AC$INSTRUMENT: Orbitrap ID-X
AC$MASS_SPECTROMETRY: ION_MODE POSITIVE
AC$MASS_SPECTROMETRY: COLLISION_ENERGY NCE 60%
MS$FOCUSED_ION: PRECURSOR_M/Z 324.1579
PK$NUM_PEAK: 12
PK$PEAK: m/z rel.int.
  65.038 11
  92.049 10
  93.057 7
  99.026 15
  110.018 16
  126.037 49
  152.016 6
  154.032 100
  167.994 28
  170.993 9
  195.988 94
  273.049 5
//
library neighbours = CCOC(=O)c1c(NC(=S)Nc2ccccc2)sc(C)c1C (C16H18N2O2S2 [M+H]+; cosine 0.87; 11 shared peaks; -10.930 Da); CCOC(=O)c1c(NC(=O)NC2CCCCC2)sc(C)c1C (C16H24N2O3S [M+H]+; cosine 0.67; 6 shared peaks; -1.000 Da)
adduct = [M+Na]+
neutral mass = 301.1678
candidate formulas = C9H25FN5O3P (+2.6 ppm), C18H23NO3 (+2.9 ppm), C8H21F2N7O3 (+4.3 ppm); 10 CHNOPSFCl formulas within 5 ppm
formula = C18H23NO3
